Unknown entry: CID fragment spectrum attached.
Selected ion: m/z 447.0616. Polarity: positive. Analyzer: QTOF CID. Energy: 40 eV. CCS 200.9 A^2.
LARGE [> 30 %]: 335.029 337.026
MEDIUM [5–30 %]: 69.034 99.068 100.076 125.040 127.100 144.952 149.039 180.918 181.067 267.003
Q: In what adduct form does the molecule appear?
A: [M+H]+
Q: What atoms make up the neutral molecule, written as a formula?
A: C18H20ClFN2O4S2
Q: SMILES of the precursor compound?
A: O=C(CCCOc1ccc(F)cc1)N1CCN(S(=O)(=O)c2ccc(Cl)s2)CC1
